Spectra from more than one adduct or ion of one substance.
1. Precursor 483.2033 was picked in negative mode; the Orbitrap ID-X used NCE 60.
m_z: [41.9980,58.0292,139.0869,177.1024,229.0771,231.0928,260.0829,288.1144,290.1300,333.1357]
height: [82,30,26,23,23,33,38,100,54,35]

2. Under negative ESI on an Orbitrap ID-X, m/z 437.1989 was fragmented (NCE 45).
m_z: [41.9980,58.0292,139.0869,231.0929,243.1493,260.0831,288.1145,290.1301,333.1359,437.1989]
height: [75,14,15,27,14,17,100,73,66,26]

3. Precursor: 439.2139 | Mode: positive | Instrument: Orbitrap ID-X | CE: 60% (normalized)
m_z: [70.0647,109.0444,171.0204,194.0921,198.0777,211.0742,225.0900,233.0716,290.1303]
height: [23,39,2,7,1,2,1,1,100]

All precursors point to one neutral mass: 438.2051 from 483.2033 as [M+HCOO]-; 438.2062 from 437.1989 as [M-H]-; 438.2066 from 439.2139 as [M+H]+.
formula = C24H27FN4O3
fragments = from the [M-H]- precursor, 243.1493 C15H19N2O-; 139.0869 C7H11N2O-; 58.0292 C2H4NO-; 41.9980 CNO-
smiles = O=C(CN1CCC2(CC1)NC(=O)N(Cc1ccc(F)cc1)C2=O)NCCc1ccccc1
